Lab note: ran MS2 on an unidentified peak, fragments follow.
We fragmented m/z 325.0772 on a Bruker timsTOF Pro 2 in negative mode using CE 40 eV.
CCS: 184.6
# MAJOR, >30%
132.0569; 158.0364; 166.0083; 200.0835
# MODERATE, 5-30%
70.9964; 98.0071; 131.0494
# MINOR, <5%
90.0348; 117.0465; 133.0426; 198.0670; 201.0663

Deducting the [M-H]- adduct from the precursor gives 325.0772 + 1.0073 = 326.0845 Da.
Within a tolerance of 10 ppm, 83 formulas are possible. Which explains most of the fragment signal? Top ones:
C9H14N10S2 +0.1 ppm, 100%
C11H17F3N4S2 -0.6 ppm, 100%
C13H15FN4O3S -1.3 ppm, 100%
C16H14N4O2S +2.2 ppm, 100%
C11H15ClN8S +4.9 ppm, 100%
C16H14N4O2S or C9H14N10S2? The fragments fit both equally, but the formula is C16H14N4O2S (+2.2 ppm, RDBE 12).
How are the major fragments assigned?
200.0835 C11H10N3O-, loss of C5H3NOS
166.0083 C6H4N3OS-, loss of C10H9NO
158.0364 C8H4N3O-, loss of C8H9NOS
132.0569 C7H6N3-, loss of C9H7NO2S
98.0071 C4H4NS-, loss of C12H9N3O2
Substructure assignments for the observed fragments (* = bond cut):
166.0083 *c1noc(-c2scnc2C)n1
158.0364 *Nc1cccc(-c2noc(*)n2)c1
98.0071 *c1scnc1C
Best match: N-{3-[5-(4-methyl-1,3-thiazol-5-yl)-1,2,4-oxadiazol-3-yl]phenyl}cyclopropanecarboxamide (C16H14N4O2S), SMILES Cc1ncsc1-c1nc(-c2cccc(NC(=O)C3CC3)c2)no1
